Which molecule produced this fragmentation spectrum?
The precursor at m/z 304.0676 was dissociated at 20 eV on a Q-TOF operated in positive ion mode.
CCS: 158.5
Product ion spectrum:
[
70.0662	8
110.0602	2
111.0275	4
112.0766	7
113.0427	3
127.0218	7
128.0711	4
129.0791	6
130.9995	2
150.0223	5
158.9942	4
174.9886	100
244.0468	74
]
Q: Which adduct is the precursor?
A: [M+H]+
Q: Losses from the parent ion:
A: C2H4O2 (acetic acid) to 244.0468
Q: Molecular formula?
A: C12H17NO4S2
Q: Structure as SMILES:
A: s1c(C)cc(C)c1S(=O)(=O)N(CCC(=O)O)C1CC1
